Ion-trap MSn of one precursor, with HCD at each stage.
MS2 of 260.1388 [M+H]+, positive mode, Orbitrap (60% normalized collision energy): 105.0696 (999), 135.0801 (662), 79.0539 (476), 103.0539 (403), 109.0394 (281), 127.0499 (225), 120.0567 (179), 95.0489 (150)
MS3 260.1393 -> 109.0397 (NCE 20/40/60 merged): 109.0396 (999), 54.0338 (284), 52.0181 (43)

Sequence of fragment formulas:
C14H18N3O2+ -(C9H13NO)-> C5H5N2O+
- Write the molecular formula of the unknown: C14H17N3O2
- In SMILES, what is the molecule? COc1ccc(C(C)NC(=O)c2ccn(C)n2)cc1
